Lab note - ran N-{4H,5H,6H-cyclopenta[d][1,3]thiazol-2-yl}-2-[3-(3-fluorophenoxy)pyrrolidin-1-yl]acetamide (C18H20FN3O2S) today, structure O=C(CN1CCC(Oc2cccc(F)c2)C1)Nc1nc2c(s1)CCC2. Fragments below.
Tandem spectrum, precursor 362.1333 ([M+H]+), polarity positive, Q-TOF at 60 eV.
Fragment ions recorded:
strong (>30%): 194.0980 [C11H13FNO+] 82.0658 [C5H8N+] 83.0738 [C5H9N+] 109.0454 [C7H6F+]
medium (5-30%): 137.0402 [C8H6FO+] 125.0404 [C7H6FO+] 141.0487 [C6H9N2S+] 97.0455 [C6H6F+] 126.0382
weak (<5%): 153.0483 [C7H9N2S+] 165.0711 [C10H10FO+] 95.0299 [C6H4F+]
CCS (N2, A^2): 190.6
